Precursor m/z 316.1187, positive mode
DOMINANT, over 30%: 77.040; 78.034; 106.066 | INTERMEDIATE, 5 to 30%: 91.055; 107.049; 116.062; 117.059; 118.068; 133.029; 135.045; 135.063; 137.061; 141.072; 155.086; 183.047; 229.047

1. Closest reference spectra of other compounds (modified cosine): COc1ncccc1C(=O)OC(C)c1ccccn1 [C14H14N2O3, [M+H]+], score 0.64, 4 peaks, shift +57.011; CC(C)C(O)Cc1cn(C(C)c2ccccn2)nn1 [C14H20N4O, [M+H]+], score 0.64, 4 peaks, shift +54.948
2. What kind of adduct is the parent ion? [M+H]+
3. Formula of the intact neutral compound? C17H17NO5
4. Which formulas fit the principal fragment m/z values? 135.045 C8H7O2+; 133.029 C8H5O2+; 107.049 C7H7O+; 106.066 C7H8N+; 77.040 C6H5+
5. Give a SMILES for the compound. COc1cccc(OCC(=O)NCc2cccc(C(=O)O)c2)c1
6. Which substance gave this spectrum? 3-{[2-(3-methoxyphenoxy)acetamido]methyl}benzoic acid
7. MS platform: Bruker timsTOF Pro 2
8. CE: 60 eV
9. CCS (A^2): 170.8
